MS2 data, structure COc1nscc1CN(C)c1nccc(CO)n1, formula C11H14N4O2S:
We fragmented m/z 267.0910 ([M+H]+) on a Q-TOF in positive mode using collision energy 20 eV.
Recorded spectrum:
Product m/z:
98.9910, 101.0064, 128.0172, 152.0827, 267.0915
I:
2, 5, 100, 64, 36
ion:
C4H3OS+, -, C5H6NOS+, C7H10N3O+, C11H15N4O2S+
CCS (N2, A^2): 156.4
